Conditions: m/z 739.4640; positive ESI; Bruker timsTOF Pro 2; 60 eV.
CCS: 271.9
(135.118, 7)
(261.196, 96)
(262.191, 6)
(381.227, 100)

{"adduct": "[2M+Na]+", "formula": "C20H30N4O2", "fragments": "381.227 C20H30N4NaO2+, 261.196 C16H25N2O+, 135.118 C10H15+", "groups": "amide, tertiary amine, pyrrolidine", "smiles": "CCc1nc(C2CCCN2CC(=O)NC2C3CC4CC(C3)CC2C4)no1", "name": "N-(adamantan-2-yl)-2-[2-(5-ethyl-1,2,4-oxadiazol-3-yl)pyrrolidin-1-yl]acetamide"}
